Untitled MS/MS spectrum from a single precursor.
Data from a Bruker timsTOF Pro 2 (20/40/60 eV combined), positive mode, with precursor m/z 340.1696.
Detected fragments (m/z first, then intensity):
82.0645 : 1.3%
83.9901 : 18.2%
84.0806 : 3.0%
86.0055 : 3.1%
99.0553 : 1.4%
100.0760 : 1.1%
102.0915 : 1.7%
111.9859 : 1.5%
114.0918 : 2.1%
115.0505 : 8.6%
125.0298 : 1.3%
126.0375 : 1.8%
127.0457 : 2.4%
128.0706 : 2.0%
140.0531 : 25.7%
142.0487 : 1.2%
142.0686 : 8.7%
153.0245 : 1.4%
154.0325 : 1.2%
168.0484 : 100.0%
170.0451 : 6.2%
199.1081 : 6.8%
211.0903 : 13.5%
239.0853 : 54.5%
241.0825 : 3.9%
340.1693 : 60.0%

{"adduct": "[M+H]+", "neutral_mass": "339.1617", "formula": "C16H25N3O3S", "rdbe": "6", "groups": "amide; alcohol; piperidine; thiazole", "smiles": "CN(CC(=O)N1CCC(O)CC1)C(=O)c1cnc(C(C)(C)C)s1", "name": "2-tert-butyl-N-[2-(4-hydroxypiperidin-1-yl)-2-oxoethyl]-N-methyl-1,3-thiazole-5-carboxamide"}
